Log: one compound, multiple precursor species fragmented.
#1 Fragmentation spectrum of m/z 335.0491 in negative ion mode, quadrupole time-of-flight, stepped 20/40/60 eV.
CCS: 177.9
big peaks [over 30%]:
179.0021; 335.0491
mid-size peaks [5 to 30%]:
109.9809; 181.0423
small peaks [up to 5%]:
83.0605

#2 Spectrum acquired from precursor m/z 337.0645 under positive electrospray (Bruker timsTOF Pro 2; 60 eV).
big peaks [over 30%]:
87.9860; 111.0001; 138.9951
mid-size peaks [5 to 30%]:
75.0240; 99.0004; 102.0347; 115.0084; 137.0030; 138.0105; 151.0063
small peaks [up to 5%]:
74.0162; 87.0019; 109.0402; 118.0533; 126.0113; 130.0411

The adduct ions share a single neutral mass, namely 336.0564 from 335.0491 as [M-H]-; 336.0572 from 337.0645 as [M+H]+.
Q: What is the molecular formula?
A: C13H13ClN6OS
Q: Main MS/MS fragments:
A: from the [M+H]+ precursor, 151.0063 C7H4ClN2+, 111.0001 C6H4Cl+, 99.0004 C3H3N2S+, 87.0019 C2H3N2S+, 75.0240 C6H3+
Q: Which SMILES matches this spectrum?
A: CCCn1nnnc1CSc1nnc(-c2ccccc2Cl)o1
Q: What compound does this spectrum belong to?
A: 5-({[5-(2-chlorophenyl)-1,3,4-oxadiazol-2-yl]sulfanyl}methyl)-1-propyl-1H-1,2,3,4-tetrazole
